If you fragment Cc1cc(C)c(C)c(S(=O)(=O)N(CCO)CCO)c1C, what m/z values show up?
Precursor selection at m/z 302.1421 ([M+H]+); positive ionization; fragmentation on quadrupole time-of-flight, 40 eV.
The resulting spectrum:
70.0654 20 C4H8N+
88.0758 36 C4H10NO+
91.0543 11
93.0700 5
105.0704 35
117.0707 6 C9H9+
118.0778 8 C9H10+
133.1019 100 C10H13+
